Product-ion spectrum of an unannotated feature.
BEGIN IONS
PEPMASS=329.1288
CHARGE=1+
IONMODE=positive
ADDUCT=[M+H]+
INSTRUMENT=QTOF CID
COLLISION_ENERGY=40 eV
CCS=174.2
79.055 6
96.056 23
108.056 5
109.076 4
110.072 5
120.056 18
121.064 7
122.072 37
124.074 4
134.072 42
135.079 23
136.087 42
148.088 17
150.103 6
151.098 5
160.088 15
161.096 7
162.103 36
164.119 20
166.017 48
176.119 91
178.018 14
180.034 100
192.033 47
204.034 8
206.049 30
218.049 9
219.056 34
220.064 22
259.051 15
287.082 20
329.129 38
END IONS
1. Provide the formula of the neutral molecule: C16H17ClN6
2. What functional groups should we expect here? aniline nitrogen; nitrile; pyridine; piperidine; aryl chloride
3. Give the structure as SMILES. N#Cc1cnc(N2CCCC(c3nncn3C3CC3)C2)c(Cl)c1
